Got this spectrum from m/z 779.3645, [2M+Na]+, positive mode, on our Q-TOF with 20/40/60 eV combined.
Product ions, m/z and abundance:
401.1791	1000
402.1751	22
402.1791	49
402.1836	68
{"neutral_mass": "378.1879", "formula": "C16H25F3N4O3"}
